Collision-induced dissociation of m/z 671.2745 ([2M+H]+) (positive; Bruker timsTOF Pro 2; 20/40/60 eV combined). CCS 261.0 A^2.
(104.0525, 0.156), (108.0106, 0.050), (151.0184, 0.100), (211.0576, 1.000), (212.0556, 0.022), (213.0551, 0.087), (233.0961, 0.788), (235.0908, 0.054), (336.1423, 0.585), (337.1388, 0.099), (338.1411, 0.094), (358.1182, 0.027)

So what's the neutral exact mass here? 335.1337
So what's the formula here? C13H25N3O3S2
What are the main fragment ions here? 108.0106 C2H6NO2S+; 104.0525 C4H10NS+
Annotated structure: O=S(=O)(CCNC(=O)NC1CCCCC1)N1CCSCC1
